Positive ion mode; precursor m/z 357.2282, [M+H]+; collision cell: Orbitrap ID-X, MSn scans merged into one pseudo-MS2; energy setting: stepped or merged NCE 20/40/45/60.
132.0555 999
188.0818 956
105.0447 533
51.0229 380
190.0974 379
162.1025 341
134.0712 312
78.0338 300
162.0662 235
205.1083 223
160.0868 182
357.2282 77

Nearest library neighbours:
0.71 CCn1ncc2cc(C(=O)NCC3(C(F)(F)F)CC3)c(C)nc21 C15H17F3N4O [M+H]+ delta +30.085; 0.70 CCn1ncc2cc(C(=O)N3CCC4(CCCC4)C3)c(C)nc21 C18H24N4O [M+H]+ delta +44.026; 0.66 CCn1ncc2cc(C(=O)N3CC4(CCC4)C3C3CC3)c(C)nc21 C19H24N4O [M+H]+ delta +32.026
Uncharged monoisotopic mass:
356.2212
Formula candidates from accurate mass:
C10H26F2N10O2 (+0.3 ppm), C20H28N4O2 (-0.8 ppm), C15H28F4N4O (+2.8 ppm), C15H31F3N4S (-3.5 ppm), C13H33FN6S2 (+4.8 ppm); 18 CHNOPSFCl formulas within 5 ppm
Which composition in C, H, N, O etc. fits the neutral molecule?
C20H28N4O2
Major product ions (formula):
188.0818 C10H10N3O+, 132.0555 C7H6N3+, 51.0229 C4H3+
SMILES:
CCn1ncc2cc(C(=O)NC3CCC4(CCOCC4)CC3)c(C)nc21
